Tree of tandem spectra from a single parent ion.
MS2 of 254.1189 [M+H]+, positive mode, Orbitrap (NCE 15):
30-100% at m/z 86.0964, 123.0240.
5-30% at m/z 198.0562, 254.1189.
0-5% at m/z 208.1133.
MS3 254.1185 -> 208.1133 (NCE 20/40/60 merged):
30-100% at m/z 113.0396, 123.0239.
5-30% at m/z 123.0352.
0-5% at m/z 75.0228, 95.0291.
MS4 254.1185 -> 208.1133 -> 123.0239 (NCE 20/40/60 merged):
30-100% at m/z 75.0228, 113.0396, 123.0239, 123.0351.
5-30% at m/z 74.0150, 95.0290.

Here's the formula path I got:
C13H17FNO3+ -(CH2O2)-> C12H15FNO+ -(C5H11N)-> C7H4FO+
{"formula": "C13H16FNO3", "smiles": "CCC(C)N(CC(=O)O)C(=O)c1ccc(F)cc1"}
